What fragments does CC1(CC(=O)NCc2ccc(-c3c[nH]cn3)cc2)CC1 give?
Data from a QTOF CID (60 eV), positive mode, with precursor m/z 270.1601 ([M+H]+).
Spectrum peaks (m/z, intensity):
77.039 23%
90.046 3%
91.054 6%
103.055 70%
104.050 4%
115.055 9%
116.051 5%
117.058 13%
118.065 10%
128.050 3%
129.058 3%
130.066 100%
140.050 3%
142.053 11%
144.069 8%
145.077 15%
155.062 4%
156.069 5%
157.077 62%
172.088 5%
CCS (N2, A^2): 180.2
